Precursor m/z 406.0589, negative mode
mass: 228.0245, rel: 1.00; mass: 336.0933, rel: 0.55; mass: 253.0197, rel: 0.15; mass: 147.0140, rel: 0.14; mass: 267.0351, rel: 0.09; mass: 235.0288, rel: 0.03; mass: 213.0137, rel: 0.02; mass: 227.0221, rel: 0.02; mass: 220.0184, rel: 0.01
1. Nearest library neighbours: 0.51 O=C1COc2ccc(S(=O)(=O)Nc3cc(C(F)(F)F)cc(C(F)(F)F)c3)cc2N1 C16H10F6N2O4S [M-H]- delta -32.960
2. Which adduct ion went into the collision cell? [M+Cl]-
3. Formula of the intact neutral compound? C14H15F6N3S
4. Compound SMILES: FC(F)(F)c1cc(NC(=S)NCC2CCCN2)cc(C(F)(F)F)c1
5. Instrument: Orbitrap ID-X
6. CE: NCE 60
